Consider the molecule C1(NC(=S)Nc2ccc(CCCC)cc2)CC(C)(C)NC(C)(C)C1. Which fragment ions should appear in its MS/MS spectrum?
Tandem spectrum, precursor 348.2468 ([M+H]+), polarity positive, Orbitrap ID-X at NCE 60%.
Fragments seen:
57.0696 35 C4H9+
58.0649 999 C3H8N+
81.0696 167 C6H9+
84.0805 148 C5H10N+
123.1166 130 C9H15+
150.1276 104 C10H16N+
192.0843 83 C11H14NS+
209.1112 44 C11H17N2S+
